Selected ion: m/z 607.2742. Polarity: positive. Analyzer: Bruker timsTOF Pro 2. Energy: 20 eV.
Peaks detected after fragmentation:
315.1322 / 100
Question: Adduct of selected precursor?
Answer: [2M+Na]+
Question: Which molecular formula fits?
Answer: C15H20N2O4
Question: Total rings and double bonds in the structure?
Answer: 7
